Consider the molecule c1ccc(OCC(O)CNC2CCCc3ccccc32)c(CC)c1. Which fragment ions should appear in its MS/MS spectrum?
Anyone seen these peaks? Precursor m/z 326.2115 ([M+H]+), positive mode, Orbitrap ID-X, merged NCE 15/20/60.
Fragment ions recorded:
peak	mass	abundance
1	131.0854	100
2	196.1334	56
3	91.0541	23
4	129.0698	5
5	56.0494	4
6	161.0962	4
7	105.0698	3
8	74.0598	3
9	116.0620	3
10	326.2127	3
11	135.0804	2
